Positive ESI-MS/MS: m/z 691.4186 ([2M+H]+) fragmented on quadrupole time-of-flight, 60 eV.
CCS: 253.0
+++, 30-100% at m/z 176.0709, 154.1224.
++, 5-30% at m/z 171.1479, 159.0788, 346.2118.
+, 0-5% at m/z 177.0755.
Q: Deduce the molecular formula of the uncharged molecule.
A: C19H27N3O3
Q: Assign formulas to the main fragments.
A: 346.2118 C19H28N3O3+, 176.0709 C10H10NO2+, 171.1479 C9H19N2O+, 154.1224 C9H16NO+
Q: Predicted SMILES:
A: CC(NC(=O)CC1(CN)CCCCC1)c1ccc2c(c1)NC(=O)CO2
